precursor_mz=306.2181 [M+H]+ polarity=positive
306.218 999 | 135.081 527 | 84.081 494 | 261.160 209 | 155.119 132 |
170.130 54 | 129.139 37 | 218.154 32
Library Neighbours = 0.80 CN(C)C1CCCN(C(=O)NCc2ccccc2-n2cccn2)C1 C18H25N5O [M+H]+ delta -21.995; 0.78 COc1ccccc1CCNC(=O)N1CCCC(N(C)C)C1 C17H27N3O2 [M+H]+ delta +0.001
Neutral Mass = 305.2103
Formula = C17H27N3O2
Fragments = 261.160 C15H21N2O2+, 170.130 C8H16N3O+, 155.119 C8H15N2O+, 135.081 C9H11O+, 84.081 C5H10N+
Smiles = CCOc1ccccc1CNC(=O)N1CCCC(N(C)C)C1
Instrument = Bruker timsTOF Pro 2
Collision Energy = 20 eV
Ccs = 170.6
